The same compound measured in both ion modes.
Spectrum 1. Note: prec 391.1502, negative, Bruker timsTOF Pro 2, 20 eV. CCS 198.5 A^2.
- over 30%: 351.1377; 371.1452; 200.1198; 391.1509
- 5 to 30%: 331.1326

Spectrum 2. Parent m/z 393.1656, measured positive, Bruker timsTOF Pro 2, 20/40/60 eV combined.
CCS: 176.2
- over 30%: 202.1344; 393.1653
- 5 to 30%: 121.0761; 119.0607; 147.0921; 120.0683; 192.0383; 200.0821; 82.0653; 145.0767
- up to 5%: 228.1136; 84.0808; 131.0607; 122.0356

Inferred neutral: 392.1575 from 391.1502 as [M-H]-; 392.1583 from 393.1656 as [M+H]+
Determine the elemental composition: C18H19F3N6O
Which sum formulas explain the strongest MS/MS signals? from the [M-H]- precursor, 371.1452 C18H17F2N6O-; 351.1377 C18H16FN6O-; 331.1326 C18H15N6O-; 200.1198 C12H14N3-
Compound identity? 4-{1H-pyrrolo[2,3-b]pyridin-3-yl}-N-[1-(2,2,2-trifluoroethyl)-1H-pyrazol-4-yl]piperidine-1-carboxamide
Propose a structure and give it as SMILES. O=C(Nc1cnn(CC(F)(F)F)c1)N1CCC(c2c[nH]c3ncccc23)CC1
